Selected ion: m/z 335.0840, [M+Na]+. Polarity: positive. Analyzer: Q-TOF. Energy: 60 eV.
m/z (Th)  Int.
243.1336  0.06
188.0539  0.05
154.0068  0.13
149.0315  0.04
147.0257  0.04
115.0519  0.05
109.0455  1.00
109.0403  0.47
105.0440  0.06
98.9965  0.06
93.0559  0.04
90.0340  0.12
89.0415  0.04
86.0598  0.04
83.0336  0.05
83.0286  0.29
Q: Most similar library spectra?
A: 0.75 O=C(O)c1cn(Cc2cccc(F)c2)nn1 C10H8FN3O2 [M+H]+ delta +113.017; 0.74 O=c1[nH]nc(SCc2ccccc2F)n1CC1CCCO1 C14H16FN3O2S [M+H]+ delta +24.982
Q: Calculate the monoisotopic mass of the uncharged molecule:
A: 312.0944
Q: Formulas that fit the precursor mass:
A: C14H17FN2O3S (+1.2 ppm), C9H13ClN10O (-4.7 ppm), C14H14F2N2O4 (+8.4 ppm), C19H17ClO2 (+9.8 ppm); 57 CHNOPSFCl formulas within 10 ppm
Q: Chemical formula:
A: C14H17FN2O3S
Q: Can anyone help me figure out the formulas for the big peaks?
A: 109.0455 C7H6F+; 105.0440 C6H5N2+
Q: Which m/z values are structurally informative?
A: 109.0455 = fluorobenzyl
Q: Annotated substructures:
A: sulfone, benzene ring, aryl fluoride
Q: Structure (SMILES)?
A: CC(C)(C)c1nc(CS(=O)(=O)Cc2ccc(F)cc2)no1
